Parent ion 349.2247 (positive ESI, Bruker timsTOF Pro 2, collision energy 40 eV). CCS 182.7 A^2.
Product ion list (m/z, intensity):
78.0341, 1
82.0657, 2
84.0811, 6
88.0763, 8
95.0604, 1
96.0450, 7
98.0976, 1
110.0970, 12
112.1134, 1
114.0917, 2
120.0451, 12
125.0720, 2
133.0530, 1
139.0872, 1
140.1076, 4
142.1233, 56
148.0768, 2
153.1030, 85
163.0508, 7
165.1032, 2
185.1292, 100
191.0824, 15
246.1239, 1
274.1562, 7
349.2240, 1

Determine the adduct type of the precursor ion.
[M+H]+
Candidate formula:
C18H28N4O3
Tentative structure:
COCCN1CCC(NC(=O)N2CCC(Oc3cccnc3)C2)CC1
